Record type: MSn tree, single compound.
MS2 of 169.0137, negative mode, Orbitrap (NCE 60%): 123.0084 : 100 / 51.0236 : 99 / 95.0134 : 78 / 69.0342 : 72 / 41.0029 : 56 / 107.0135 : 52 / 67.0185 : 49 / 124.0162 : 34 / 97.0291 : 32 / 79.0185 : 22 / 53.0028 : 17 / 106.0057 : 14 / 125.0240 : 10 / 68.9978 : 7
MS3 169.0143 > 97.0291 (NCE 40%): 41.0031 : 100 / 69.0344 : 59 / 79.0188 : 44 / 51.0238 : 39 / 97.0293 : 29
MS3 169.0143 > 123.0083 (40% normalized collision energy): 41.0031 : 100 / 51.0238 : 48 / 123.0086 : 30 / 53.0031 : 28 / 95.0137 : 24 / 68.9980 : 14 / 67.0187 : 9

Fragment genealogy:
C7H5O5- -(C2O3)-> C5H5O2-
C7H5O5- -(CH2O2)-> C6H3O3-
Adduct: [M-H]-
Formula: C7H6O5
Class: Benzoic acids and derivatives
Smiles: O=C(O)c1ccc(O)c(O)c1O
Name: 2,3,4-TRIHYDROXYBENZOIC ACID
